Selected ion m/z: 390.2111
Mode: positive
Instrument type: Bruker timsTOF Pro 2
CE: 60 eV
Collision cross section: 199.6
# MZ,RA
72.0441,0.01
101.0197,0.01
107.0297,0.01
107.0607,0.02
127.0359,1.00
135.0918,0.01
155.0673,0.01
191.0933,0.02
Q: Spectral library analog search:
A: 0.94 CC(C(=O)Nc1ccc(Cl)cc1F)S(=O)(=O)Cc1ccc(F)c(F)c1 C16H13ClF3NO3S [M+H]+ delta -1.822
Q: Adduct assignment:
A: [M+H]+
Q: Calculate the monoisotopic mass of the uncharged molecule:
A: 389.2027
Q: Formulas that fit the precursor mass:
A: C13H32ClN5O6 (-0.7 ppm), C20H25F2N5O (+2.8 ppm), C16H31ClF3N3O2 (-4.8 ppm), C20H30F3NOS (+9.8 ppm); 60 CHNOPSFCl formulas within 10 ppm
Q: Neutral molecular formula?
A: C20H25F2N5O
Q: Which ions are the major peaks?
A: 127.0359 C7H5F2+
Q: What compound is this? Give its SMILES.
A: c1cc(N2CCN(C(CC)c3ccc(F)cc3F)CC2)nnc1C(=O)N(C)C
